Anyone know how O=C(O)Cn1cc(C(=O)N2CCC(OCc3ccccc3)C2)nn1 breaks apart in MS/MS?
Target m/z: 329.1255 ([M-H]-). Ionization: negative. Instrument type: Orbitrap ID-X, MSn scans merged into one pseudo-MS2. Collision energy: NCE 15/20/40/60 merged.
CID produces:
- Dominant, above 30% of base peak: 149.0718 / 107.0500
- Intermediate, 5-30%: 181.0730 / 329.1251 / 257.1291 / 151.0874 / 41.9983 / 65.9984
- Minor, below 5%: 82.0297 / 147.0563 / 68.0254 / 52.0191
